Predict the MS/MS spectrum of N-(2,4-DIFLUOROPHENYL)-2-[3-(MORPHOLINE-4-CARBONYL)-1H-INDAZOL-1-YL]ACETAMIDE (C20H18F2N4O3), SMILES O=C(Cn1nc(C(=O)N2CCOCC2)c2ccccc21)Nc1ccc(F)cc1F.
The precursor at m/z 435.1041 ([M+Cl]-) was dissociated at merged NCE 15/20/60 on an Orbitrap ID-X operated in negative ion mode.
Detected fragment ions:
strong (>30%): 136.0196 399.1275
medium (5-30%): 102.0343 [C7H4N-] 129.0451 [C8H5N2-] 147.0555 [C8H7N2O-] 230.0924 [C12H12N3O2-]
weak (<5%): 116.0135 [C7H2NO-] 117.0451 [C7H5N2-] 128.0310 [C6H4F2N-] 130.0528 [C8H6N2-] 154.0102 157.0399 [C9H5N2O-] 379.1211 [C20H16FN4O3-]
